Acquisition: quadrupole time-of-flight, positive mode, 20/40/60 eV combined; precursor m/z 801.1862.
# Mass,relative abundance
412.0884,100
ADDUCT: [2M+Na]+
FORMULA: C19H14F3N3O3
